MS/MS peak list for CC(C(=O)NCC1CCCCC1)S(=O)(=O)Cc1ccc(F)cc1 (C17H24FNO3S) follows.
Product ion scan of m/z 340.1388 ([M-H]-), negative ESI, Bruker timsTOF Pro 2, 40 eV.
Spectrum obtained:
|| Mass || rel_int ||
|| 63.9631 || 100 ||
|| 73.9832 || 73 ||
|| 163.0561 || 7 ||
|| 166.1252 || 12 ||
|| 213.0836 || 33 ||
|| 230.0842 || 11 ||
|| 231.0926 || 14 ||
|| 276.1793 || 6 ||
Collision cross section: 180.2
